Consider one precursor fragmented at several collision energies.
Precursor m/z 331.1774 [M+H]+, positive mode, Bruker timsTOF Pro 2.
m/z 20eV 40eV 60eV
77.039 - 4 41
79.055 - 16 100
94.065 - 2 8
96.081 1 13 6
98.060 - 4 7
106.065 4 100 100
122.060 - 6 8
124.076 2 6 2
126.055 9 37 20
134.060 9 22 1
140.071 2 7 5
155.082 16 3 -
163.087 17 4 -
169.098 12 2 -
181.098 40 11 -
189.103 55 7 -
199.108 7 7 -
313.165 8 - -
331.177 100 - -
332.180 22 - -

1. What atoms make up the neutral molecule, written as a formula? C17H22N4O3
2. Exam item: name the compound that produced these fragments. 1-[1-(6-ethylpyridine-2-carbonyl)azetidin-3-yl]-N-methyl-5-oxopyrrolidine-3-carboxamide
3. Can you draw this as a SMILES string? n1c(CC)cccc1C(=O)N1CC(N2CC(C(=O)NC)CC2=O)C1
